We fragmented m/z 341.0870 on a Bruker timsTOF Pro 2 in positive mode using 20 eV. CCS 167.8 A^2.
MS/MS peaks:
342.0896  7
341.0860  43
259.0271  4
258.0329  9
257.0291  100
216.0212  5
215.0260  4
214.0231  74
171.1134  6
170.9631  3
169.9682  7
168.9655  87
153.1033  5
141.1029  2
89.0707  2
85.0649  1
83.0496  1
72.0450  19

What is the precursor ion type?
[M+H]+
Neutral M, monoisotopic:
340.0786
Main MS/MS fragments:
257.0291 C10H14BrN2O+; 214.0231 C9H13BrN+; 168.9655 C7H6Br+
Assignment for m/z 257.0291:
C10H14BrN2O+
The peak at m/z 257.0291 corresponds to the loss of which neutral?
C5H8O
Give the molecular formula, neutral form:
C15H21BrN2O2
What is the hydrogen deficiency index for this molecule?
6
Compound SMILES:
CN(C)C(=O)N(Cc1cccc(Br)c1)C1CCOCC1
